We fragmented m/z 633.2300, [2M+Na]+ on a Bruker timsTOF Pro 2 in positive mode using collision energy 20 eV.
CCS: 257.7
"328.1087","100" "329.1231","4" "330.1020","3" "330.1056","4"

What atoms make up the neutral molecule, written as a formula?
C15H19N3O2S
Give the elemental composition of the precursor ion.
C30H38N6NaO4S2+
Compute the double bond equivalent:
8
